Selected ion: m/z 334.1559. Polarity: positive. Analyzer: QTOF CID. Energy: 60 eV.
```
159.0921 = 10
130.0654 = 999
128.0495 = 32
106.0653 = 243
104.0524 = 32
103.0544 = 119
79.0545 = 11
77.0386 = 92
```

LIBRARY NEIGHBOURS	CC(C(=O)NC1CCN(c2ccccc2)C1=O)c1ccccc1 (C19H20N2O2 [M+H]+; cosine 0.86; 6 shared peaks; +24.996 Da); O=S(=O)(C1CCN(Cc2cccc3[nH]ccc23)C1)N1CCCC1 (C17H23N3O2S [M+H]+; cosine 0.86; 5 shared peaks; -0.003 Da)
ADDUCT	[M+H]+
NEUTRAL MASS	333.1477
FORMULA	C20H19N3O2
PRECURSOR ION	C20H20N3O2+
FRAGMENTS	130.0654 C9H8N+, 128.0495 C9H6N+, 106.0653 C7H8N+, 103.0544 C8H7+, 77.0386 C6H5+
DIAGNOSTIC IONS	130.0654 = indolylmethyl (quinolinium); 77.0386 = phenyl
GROUPS	amide; lactam; benzene ring; indole
SMILES	O=C(Cc1c[nH]c2ccccc12)NC1CCN(c2ccccc2)C1=O
NAME	2-(1H-indol-3-yl)-N-(2-oxo-1-phenylpyrrolidin-3-yl)acetamide
